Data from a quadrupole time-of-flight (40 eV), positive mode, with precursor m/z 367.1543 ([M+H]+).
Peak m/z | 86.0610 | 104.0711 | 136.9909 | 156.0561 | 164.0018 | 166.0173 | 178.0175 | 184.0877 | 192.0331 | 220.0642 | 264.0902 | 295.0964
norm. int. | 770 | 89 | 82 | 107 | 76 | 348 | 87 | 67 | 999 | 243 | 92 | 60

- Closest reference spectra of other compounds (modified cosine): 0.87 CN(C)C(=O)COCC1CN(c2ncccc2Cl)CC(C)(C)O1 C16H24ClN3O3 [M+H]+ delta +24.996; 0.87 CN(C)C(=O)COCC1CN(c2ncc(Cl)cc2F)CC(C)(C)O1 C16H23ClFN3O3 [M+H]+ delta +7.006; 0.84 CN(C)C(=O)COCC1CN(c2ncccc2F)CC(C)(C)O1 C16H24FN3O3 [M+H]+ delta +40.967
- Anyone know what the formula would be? C17H23ClN4O3
- Main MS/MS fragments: 220.0642 C11H11ClN3+; 192.0331 C9H7ClN3+; 166.0173 C7H5ClN3+; 156.0561 C9H6N3+; 86.0610 C4H8NO+
- Can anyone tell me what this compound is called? 2-{[4-(3-chloro-5-cyanopyridin-2-yl)-6,6-dimethylmorpholin-2-yl]methoxy}-N,N-dimethylacetamide
- Report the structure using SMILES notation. CN(C)C(=O)COCC1CN(c2ncc(C#N)cc2Cl)CC(C)(C)O1
